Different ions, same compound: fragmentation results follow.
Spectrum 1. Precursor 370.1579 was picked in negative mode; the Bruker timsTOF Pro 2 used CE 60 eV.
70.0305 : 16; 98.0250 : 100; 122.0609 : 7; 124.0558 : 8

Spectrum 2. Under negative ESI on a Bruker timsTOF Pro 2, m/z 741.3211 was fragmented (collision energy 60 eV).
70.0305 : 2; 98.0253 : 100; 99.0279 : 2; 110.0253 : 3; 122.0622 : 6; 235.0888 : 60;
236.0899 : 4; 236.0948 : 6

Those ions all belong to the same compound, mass 371.1652 from 370.1579 as [M-H]-, 371.1642 from 741.3211 as [2M-H]-.
1. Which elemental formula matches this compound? C20H22FN3O3
2. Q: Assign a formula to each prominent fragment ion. from the [2M-H]- precursor, 235.0888 C12H12FN2O2-; 110.0253 C5H4NO2-; 98.0253 C4H4NO2-
3. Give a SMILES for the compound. Cc1cc(C)c(CNC(=O)C2CC(=O)N(c3ccc(C)c(F)c3)C2)c(=O)[nH]1
